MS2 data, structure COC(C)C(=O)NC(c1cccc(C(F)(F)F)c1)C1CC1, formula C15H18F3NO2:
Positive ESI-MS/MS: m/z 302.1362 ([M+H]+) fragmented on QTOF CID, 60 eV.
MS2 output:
strong (>30%): 109.045 159.044 164.044
medium (5-30%): 115.055 119.030 128.063 129.070 130.078 133.046 139.036 151.036 177.052 179.067
weak (<5%): 127.055 146.053 184.049
